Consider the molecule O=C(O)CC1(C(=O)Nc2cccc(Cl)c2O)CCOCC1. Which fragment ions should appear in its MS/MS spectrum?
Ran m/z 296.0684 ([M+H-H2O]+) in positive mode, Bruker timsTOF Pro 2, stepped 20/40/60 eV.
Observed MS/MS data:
79.0550 12 C6H7+
81.0708 22 C6H9+
114.0111 25 C5H5ClN+
142.0061 29 C6H5ClNO+
170.0008 11 C7H5ClNO2+
220.0530 15 C12H11ClNO+
250.0635 12 C13H13ClNO2+
296.0692 100 C14H15ClNO4+
